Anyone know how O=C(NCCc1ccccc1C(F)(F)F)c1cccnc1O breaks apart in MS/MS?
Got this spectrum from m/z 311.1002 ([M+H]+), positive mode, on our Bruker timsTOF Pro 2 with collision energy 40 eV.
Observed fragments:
STRONG (over 30%): 122.0243 [C6H4NO2+] | MEDIUM (5 to 30%): 153.0520,150.0720,133.0450 [C9H6F+],121.0405,94.0290 [C5H4NO+] | WEAK (up to 5%): 173.0581 [C9H8F3+],170.0790,131.0488 [C9H7O+]
CCS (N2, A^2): 163.1
